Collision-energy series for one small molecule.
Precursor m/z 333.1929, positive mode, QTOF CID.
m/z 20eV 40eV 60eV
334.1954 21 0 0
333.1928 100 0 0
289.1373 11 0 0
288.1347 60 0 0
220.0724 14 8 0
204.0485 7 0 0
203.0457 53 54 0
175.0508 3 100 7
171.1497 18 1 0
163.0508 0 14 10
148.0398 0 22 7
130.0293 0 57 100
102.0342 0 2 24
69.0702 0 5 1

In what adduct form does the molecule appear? [M+H]+. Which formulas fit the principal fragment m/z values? 288.1347 C15H18N3O3+; 220.0724 C10H10N3O3+; 203.0457 C10H7N2O3+; 175.0508 C9H7N2O2+; 171.1497 C9H19N2O+; 163.0508 C8H7N2O2+. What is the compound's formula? C17H24N4O3. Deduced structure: CC(C)C(CNC(=O)Cn1[nH]c(=O)c2ccccc2c1=O)N(C)C.
